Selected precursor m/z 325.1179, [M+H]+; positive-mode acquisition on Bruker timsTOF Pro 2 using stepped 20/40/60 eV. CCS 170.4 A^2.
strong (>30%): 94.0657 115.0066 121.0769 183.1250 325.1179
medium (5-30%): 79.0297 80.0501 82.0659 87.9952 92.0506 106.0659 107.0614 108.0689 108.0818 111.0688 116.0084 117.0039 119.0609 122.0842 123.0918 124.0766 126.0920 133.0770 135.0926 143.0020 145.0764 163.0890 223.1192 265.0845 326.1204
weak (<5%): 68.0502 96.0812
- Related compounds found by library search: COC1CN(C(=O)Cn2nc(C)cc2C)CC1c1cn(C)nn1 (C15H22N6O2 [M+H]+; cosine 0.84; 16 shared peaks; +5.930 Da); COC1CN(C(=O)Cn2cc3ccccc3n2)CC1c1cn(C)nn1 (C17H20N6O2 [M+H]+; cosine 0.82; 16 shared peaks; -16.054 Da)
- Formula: C13H17ClN6O2
- Which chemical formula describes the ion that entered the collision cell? C13H18ClN6O2+
- Suggested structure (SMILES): C1C(OC)C(c2cn(C)nn2)CN1C(=O)Cn1cc(Cl)cn1
